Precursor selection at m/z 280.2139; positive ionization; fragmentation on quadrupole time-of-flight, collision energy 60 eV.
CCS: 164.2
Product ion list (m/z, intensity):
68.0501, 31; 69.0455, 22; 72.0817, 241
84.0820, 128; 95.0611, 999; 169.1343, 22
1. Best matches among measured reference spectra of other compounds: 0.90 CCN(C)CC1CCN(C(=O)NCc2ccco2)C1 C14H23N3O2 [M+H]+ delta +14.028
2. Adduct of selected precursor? [M+H]+
3. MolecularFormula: C14H25N5O
4. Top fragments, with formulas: 95.0611 C5H7N2+; 84.0820 C5H10N+; 72.0817 C4H10N+
5. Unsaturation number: 5
6. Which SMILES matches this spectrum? C1CC(CN(C)CC)CN1C(=O)NC(C)c1cn[nH]c1
